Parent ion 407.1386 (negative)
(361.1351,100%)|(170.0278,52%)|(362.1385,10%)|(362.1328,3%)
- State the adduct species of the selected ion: [M+HCOO]-
- What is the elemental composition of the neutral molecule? C17H22N4O3S
- Losses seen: CH2O2 (formic acid from the adduct) to 361.1351
- Key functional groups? amide; sulfonamide; benzene ring; imidazole
- SMILES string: CNC(=O)c1ccc(S(=O)(=O)N(C)Cc2cn3c(n2)CCCC3)cc1
- MS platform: Bruker timsTOF Pro 2
- Collision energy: stepped 20/40/60 eV
- CCS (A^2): 186.2
